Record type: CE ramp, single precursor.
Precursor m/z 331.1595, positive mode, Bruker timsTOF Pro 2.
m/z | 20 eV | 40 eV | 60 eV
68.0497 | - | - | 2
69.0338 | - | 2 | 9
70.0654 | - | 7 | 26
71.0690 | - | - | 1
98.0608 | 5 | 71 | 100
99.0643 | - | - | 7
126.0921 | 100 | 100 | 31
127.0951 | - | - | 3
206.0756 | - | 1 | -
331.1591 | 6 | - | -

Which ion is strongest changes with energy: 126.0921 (C7H12NO+) at the low end, 98.0608 (C5H8NO+) at the high end.
Determine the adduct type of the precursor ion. [M+H]+. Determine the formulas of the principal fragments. 126.0921 C7H12NO+; 98.0608 C5H8NO+; 70.0654 C4H8N+. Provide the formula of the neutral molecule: C17H22N4OS. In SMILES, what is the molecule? Cc1ccc(-c2nnc(SCCCN3CCCC3=O)n2C)cc1.
